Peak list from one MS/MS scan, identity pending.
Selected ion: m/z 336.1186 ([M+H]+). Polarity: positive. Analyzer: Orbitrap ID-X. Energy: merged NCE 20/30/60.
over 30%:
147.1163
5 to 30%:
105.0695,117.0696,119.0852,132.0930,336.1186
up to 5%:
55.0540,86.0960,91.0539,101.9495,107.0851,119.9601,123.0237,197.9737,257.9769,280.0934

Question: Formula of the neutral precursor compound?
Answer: C16H21N3OS2
Question: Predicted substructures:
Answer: amide, thioether, benzene ring
Question: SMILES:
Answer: CCC(=O)Nc1nnc(SCc2ccc(C(C)(C)C)cc2)s1
Question: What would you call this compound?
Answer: N-{5-[(4-tert-butylbenzyl)sulfanyl]-1,3,4-thiadiazol-2-yl}propanamide
